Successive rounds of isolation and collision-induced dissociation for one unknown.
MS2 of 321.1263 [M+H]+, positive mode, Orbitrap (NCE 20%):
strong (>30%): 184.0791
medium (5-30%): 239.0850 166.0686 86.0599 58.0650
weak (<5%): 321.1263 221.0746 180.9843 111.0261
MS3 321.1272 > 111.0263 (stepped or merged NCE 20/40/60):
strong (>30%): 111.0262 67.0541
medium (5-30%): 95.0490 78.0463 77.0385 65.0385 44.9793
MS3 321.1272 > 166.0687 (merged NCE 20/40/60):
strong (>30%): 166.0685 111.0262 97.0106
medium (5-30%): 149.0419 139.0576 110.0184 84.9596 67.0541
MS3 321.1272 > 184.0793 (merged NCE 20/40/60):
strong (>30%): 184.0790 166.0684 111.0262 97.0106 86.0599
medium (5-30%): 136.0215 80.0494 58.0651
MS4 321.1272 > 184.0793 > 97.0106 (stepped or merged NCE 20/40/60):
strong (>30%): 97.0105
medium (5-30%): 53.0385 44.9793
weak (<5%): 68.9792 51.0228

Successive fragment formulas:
C16H21N2O3S+ -(C10H14N2O3)-> C6H7S+
C16H21N2O3S+ -(C7H9NO3)-> C9H12NS+
C16H21N2O3S+ -(C7H7NO2)-> C9H14NOS+ -(C4H9NO)-> C5H5S+
Question: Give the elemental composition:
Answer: C16H20N2O3S
Question: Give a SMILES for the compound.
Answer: CC1CN(C(=O)NCCc2ccco2)CC(c2ccsc2)O1
